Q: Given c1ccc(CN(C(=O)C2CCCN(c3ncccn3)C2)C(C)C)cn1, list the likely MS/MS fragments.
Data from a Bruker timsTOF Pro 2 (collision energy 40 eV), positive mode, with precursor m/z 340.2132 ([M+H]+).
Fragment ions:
strong (>30%): 162.1033 [C9H12N3+]
medium (5-30%): 108.0566 [C5H6N3+] 134.0719 [C7H8N3+] 190.0984 [C10H12N3O+]
weak (<5%): 92.0505 [C6H6N+] 94.0662 [C6H8N+] 97.0408 122.0720 [C6H8N3+]
Collision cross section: 178.6
